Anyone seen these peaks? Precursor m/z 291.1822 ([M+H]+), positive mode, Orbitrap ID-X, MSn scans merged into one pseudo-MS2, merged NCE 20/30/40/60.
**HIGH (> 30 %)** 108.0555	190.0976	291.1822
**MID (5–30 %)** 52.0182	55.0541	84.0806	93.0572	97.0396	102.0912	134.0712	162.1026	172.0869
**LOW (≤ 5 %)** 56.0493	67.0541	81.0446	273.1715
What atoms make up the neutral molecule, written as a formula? C15H22N4O2. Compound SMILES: O=C(C1CCN(c2cnccn2)CC1)N1CCCC1CO.
